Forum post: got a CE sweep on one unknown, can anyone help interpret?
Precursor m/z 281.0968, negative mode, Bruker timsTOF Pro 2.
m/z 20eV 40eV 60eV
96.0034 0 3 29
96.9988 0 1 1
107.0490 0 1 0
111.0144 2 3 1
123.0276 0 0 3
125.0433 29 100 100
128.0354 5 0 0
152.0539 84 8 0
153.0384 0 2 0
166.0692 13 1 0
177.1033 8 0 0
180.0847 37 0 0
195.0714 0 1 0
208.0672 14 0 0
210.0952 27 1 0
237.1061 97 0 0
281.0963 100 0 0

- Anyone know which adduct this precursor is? [M-H]-
- Note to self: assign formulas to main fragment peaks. 237.1061 C12H17N2OS-; 208.0672 C10H12N2OS-; 152.0539 C8H10NS-; 96.0034 C5H4S-
- what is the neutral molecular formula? C13H18N2O3S
- Translate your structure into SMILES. CC(C(=O)O)N(C)C(=O)c1scnc1C1CCCC1
- Can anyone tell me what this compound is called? 2-[1-(4-cyclopentyl-1,3-thiazol-5-yl)-N-methylformamido]propanoic acid
